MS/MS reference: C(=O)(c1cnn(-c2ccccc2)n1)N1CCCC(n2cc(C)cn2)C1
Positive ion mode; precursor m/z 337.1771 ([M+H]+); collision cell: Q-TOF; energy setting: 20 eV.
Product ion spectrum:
above 30% of base peak: m/z 255.1247 [C14H15N4O+],337.1777 [C18H21N6O+]
5-30%: m/z 172.0513 [C9H6N3O+],201.0777 [C10H9N4O+]
